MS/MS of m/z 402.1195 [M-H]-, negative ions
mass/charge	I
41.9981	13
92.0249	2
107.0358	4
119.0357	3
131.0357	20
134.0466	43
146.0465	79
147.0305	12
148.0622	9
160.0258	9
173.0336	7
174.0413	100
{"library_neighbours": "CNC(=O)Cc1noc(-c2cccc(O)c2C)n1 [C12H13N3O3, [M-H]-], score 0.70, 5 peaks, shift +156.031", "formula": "C21H17N5O4", "fragments": "174.0413 C7H4N5O-; 134.0466 C5H4N5-; 131.0357 C6H3N4-", "diagnostic_ions": "134.0466 = deprotonated adenine; 41.9981 = cyanate", "rdbe": "16", "smiles": "O=C(O)Cn1cnc2c(NC(=O)OC(c3ccccc3)c3ccccc3)ncnc21", "instrument": "Orbitrap ID-X", "collision_energy": "60% (normalized)"}
